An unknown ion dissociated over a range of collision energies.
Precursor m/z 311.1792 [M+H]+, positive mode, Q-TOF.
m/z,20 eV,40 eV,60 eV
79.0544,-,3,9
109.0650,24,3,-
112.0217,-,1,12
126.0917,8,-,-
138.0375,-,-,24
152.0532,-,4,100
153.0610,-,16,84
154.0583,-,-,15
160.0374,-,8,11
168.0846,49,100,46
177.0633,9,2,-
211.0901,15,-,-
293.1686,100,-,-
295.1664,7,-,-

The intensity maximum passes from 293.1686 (C16H25N2OS+) at low energy to 152.0532 (C8H10NS+) at high energy.
1. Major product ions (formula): 293.1686 C16H25N2OS+, 211.0901 C10H15N2OS+, 168.0846 C9H14NS+, 153.0610 C8H11NS+, 152.0532 C8H10NS+, 138.0375 C7H8NS+, 112.0217 C5H6NS+, 109.0650 C7H9O+
2. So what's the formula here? C16H26N2O2S
3. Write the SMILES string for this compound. CC(NC(=O)CC(C)(O)C1CC1)c1nc(C(C)(C)C)cs1
